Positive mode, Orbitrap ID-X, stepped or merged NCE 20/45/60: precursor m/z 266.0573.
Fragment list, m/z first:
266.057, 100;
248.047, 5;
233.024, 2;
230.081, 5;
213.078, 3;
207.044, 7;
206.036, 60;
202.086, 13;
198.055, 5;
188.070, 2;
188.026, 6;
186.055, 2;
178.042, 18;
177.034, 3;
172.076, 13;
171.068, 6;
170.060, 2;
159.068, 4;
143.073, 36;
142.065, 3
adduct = [M+H]+
precursor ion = C13H13ClNO3+
formula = C13H12ClNO3
groups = ester, alcohol, methoxy, benzene ring, pyridine, aryl chloride
smiles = COC(=O)C(O)c1c(C)nc2ccccc2c1Cl
